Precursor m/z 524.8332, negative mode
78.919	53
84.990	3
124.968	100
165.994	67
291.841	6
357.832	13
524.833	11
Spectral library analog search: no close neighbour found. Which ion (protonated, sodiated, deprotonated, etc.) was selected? [M-H]-. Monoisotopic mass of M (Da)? 525.8421. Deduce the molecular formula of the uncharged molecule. C13H6Br2F6N2O2S. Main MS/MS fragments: 357.832 C8HBr2F3NO2-; 291.841 C7HBr2FNO-; 165.994 C5H3F3NS-; 84.990 CF3O-; 78.919 Br-. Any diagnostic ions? 78.919 = bromide. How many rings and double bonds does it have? 8. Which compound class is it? Azoles / Thiazoles. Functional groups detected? amide, benzene ring, thiazole, trifluoromethyl, aryl bromide. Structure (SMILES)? FC(F)(F)Oc1cc(Br)c(NC(=O)c2sc(C)nc2C(F)(F)F)c(Br)c1. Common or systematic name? Thifluzamide. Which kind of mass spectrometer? Orbitrap ID-X. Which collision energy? stepped or merged NCE 20/30/60.
